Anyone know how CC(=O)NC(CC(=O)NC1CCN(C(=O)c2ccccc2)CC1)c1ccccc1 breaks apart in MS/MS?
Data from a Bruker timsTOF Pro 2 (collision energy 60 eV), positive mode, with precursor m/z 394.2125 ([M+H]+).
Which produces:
77.0393 318
79.0546 41
103.0549 274
105.0341 999
106.0659 597
131.0502 317
CCS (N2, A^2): 196.2
